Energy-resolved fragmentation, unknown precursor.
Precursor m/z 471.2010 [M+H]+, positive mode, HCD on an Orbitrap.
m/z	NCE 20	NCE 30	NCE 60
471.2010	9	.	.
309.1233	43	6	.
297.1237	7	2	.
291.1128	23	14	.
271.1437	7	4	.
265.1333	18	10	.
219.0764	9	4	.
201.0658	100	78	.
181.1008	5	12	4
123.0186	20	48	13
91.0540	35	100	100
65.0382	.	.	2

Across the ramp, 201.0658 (C11H9N2O2+) is the base peak at the low end and 91.0540 (C7H7+) at the high end.
Fragments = 291.1128 C18H15N2O2+, 265.1333 C17H17N2O+, 201.0658 C11H9N2O2+, 91.0540 C7H7+
Formula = C27H26N4O4
Smiles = COc1ccc(NC(C)=O)cc1NC(=O)c1cn(Cc2ccccc2)nc1OCc1ccccc1
